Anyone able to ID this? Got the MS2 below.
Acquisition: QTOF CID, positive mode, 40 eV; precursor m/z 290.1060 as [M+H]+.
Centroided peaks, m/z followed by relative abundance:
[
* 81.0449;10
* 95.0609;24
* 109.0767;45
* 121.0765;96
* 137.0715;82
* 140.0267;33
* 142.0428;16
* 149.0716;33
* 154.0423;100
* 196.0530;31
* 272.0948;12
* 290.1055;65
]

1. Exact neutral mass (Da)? 289.0982
2. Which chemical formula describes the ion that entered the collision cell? C15H17ClN3O+
3. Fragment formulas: 154.0423 C8H9ClN+, 137.0715 C7H9N2O+, 121.0765 C7H9N2+
4. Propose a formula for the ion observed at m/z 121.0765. C7H9N2+
5. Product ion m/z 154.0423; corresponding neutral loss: C7H8N2O
6. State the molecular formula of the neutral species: C15H16ClN3O
7. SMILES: Cc1cc(NC(=O)C2CCc3nccn3C2)ccc1Cl
